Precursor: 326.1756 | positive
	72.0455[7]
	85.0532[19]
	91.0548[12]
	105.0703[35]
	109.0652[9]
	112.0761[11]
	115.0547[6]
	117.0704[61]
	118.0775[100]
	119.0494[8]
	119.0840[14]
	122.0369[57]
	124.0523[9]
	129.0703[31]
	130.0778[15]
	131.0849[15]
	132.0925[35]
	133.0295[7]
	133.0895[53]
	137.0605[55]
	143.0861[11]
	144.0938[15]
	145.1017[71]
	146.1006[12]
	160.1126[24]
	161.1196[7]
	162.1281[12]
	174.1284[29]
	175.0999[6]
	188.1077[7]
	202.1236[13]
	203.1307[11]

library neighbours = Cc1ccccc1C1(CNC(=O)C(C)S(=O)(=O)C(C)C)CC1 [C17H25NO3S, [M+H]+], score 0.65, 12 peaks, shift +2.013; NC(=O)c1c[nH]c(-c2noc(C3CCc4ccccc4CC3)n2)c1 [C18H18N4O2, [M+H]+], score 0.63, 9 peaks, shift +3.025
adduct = [M+H]+
formula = C20H23NO3
smiles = COc1ccccc1OCC(=O)N1CCC(c2cccc(C)c2)C1
instrument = Bruker timsTOF Pro 2
collision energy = 40 eV
ccs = 183.1
